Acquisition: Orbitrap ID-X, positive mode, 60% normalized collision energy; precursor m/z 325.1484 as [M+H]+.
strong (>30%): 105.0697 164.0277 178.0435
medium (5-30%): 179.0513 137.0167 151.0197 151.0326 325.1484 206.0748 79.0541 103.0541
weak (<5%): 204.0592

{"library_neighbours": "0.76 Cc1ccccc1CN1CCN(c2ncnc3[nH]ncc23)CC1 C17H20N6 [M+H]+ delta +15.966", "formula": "C18H20N4S", "fragments": "179.0513 C8H9N3S+; 178.0435 C8H8N3S+; 164.0277 C7H6N3S+; 137.0167 C6H5N2S+; 105.0697 C8H9+", "groups": "tertiary amine; benzene ring; pyridine; piperazine; thiazole", "smiles": "c1ccc(CCN2CCN(c3nc4cnccc4s3)CC2)cc1"}
